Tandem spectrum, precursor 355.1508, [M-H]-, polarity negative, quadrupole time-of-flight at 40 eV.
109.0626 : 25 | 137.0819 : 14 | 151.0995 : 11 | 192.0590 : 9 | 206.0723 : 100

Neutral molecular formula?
C15H19F3N6O
MS2 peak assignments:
137.0819 C6H9N4-
Which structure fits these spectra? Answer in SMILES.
CCc1nc(CN2CCC(c3nc(C4CC4)no3)(C(F)(F)F)C2)n[nH]1
